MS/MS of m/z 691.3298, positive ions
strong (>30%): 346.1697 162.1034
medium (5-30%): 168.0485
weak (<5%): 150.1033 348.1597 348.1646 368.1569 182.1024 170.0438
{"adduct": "[2M+H]+", "neutral_mass": "345.1623", "formula": "C17H23N5OS", "precursor_ion": "C34H47N10O2S2+", "fragments": "346.1697 C17H24N5OS+, 168.0485 C8H10NOS+, 162.1034 C9H12N3+, 150.1033 C8H12N3+", "smiles": "CC(C)(C)c1nc(C(=O)NCc2nnc(C3CC3)n2C2CC2)cs1", "instrument": "Bruker timsTOF Pro 2", "collision_energy": "60 eV", "ccs": "259.2"}
